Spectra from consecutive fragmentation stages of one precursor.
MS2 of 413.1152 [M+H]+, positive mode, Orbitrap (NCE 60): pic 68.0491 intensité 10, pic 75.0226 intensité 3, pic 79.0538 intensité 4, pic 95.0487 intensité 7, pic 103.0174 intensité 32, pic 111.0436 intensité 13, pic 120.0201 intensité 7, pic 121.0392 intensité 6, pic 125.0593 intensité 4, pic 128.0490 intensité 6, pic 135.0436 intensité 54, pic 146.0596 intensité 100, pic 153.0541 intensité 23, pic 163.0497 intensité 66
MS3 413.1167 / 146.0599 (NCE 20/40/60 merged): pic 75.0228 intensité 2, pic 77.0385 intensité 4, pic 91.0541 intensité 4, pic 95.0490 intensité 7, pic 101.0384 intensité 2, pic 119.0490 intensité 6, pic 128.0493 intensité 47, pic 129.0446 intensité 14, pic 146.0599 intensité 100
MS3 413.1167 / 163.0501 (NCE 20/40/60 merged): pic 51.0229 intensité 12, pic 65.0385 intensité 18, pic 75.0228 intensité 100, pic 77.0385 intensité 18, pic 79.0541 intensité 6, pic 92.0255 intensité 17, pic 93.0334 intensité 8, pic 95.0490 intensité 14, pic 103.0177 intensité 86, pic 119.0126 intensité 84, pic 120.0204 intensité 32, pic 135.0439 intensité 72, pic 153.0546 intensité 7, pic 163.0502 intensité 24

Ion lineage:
C21H21N2O5S+, minus C12H13NO4S gives C9H8NO+
Formula: C21H20N2O5S
Smiles: COC(=O)c1ccc(S(=O)(=O)N2CCC(Oc3ccc4ccccc4n3)C2)cc1
